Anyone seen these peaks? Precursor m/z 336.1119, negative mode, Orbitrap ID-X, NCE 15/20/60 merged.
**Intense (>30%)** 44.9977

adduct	[M+HCOO]-
formula	C15H18ClN3O
precursor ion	C16H19ClN3O3-
class	Phenylpropanoids and polyketides / Cinnamyl alcohols
smiles	CC(C)(C)C(O)C(=Cc1ccc(Cl)cc1)n1cncn1
name	Uniconazole
